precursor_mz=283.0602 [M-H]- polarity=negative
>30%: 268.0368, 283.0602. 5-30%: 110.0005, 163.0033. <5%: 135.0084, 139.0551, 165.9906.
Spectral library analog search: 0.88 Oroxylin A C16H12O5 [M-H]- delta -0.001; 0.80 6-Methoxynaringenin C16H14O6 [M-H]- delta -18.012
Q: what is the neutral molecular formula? C16H12O5
Q: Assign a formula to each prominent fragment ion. 268.0368 C15H8O5-; 163.0033 C8H3O4-
Chemotaxonomic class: Flavonoids / O-methylated flavonoids
Natural-product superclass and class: Shikimates and Phenylpropanoids / Flavonoids / Flavones
Compound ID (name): Wogonin
Putative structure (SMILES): COc1c(O)cc(O)c2c(=O)cc(-c3ccccc3)oc12
Family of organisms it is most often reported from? Lamiaceae
Instrument: Orbitrap ID-X
Which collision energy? NCE 20/30/60 merged
